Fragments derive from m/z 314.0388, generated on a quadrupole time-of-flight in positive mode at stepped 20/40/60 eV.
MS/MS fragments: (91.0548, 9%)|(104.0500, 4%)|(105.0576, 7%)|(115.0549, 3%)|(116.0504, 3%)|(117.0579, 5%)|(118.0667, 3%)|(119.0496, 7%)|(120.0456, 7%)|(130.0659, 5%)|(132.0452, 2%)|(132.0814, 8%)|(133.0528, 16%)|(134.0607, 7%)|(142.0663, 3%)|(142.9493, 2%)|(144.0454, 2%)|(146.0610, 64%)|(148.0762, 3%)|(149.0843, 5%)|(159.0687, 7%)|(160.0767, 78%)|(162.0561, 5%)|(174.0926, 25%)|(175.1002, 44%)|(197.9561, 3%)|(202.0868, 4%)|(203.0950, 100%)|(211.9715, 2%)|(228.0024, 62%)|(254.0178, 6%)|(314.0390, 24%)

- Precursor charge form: [M+H]+
- Best-fit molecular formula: C13H16BrNO3
- Assigned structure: COC(C)C(=O)N1CC(C)Oc2ccc(Br)cc21
